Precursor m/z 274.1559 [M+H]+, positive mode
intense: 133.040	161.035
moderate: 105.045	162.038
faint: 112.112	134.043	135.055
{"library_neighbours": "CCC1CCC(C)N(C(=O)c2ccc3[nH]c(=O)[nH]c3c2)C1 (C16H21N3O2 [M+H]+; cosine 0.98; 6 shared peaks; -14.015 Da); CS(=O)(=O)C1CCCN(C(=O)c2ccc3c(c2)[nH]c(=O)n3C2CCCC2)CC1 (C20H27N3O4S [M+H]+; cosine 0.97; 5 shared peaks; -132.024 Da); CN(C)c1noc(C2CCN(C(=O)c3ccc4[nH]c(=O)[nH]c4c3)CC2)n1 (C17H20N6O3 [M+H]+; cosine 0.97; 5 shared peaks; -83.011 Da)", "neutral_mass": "273.1477", "candidate_formulas": "C7H21ClFN7O (+2.2 ppm), C15H19N3O2 (+3.3 ppm), C14H24ClNO2 (-3.4 ppm), C9H21F2N3O4 (-5.1 ppm), C10H17F2N7 (-10.0 ppm); 14 CHNOPSFCl formulas within 10 ppm", "formula": "C15H19N3O2", "smiles": "O=C(c1ccc2[nH]c(=O)[nH]c2c1)N1CCCCCCC1", "name": "5-(azocane-1-carbonyl)-2,3-dihydro-1H-1,3-benzodiazol-2-one", "instrument": "Bruker timsTOF Pro 2", "collision_energy": "40 eV", "ccs": "166.6"}
